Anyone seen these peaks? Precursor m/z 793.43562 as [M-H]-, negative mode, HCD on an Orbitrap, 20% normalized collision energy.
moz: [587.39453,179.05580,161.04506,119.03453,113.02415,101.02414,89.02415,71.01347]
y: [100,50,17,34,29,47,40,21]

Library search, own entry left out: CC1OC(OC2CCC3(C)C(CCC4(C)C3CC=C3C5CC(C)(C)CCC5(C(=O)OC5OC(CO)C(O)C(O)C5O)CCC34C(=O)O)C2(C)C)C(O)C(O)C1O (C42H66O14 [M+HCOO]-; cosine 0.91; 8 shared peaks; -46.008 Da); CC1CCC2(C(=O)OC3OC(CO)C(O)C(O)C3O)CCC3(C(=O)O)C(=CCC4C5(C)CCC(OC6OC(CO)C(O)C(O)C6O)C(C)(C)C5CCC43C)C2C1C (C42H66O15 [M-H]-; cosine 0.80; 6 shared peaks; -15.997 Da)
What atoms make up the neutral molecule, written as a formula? C42H66O14
Which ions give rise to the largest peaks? 587.39453 C35H55O7-; 179.05580 C6H11O6-; 119.03453 C4H7O4-; 101.02414 C4H5O3-; 89.02415 C3H5O3-
What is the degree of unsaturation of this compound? 10
Biosynthetic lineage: Terpenoids / Triterpenoids / Ursane and Taraxastane triterpenoids
Top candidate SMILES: CC1CCC2(C(=O)OC3OC(CO)C(O)C(O)C3O)CCC3(C(=O)O)C(=CCC4C5(C)CCC(OC6OC(C)C(O)C(O)C6O)C(C)(C)C5CCC43C)C2C1C
Which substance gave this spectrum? Quinovic acid 3-O-(6-deoxy-beta-D-glucopyranoside) 28-O-beta-D-glucopyranosyl ester
Known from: Uncaria tomentosa, Tetraena coccinea and others
